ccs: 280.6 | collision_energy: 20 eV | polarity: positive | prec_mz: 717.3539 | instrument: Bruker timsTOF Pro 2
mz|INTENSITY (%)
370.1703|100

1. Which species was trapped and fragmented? [2M+Na]+
2. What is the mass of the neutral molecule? 347.1809
3. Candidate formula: C19H23F2N3O
4. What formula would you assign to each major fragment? 370.1703 C19H23F2N3NaO+
